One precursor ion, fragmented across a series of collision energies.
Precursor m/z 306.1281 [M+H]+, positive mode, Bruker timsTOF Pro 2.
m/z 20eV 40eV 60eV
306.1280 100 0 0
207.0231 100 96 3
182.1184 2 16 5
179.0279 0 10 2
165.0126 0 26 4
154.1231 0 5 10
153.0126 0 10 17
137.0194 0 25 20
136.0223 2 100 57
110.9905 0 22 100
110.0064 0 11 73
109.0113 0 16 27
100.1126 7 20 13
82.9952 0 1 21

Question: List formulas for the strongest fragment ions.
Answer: 207.0231 C9H7N2O2S+; 179.0279 C8H7N2OS+; 165.0126 C7H5N2OS+; 154.1231 C9H16NO+; 153.0126 C6H5N2OS+; 137.0194 C6H5N2S+; 100.1126 C6H14N+; 82.9952 C4H3S+
Question: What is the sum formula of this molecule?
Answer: C15H19N3O2S
Question: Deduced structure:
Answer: O=C(CCc1nnc(-c2ccsc2)o1)N1CCCCCC1
